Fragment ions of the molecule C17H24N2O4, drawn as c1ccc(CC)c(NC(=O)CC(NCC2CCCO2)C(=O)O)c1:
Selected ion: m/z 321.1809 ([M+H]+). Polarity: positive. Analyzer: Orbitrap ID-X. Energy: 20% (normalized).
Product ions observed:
- mz:321.1807 ab:100 = C17H25N2O4+
- mz:158.0810 ab:78 = C7H12NO3+
- mz:275.1756 ab:54 = C16H23N2O2+
- mz:122.0962 ab:24 = C8H12N+
- mz:164.1069 ab:19 = C10H14NO+
- mz:200.0916 ab:12 = C9H14NO4+
- mz:154.0860 ab:11 = C8H12NO2+
- mz:112.0755 ab:9 = C6H10NO+
